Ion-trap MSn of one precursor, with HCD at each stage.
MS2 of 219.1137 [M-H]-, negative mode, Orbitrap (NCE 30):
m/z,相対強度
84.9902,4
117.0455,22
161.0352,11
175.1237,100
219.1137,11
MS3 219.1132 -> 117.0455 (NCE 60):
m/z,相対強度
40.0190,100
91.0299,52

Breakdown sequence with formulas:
C12H15N2O2- -(C5H10O2)-> C7H5N2-
Elemental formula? C12H16N2O2
Which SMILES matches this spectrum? CC1CCCCN1c1cc(C(=O)O)ccn1
